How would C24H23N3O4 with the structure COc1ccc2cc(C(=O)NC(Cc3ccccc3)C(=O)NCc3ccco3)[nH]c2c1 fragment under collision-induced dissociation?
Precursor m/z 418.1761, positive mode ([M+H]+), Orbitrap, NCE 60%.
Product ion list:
81.0334 8 C5H5O+
119.0491 10
146.0600 18 C9H8NO+
161.0472 5 C9H7NO2+
174.0550 100 C10H8NO2+
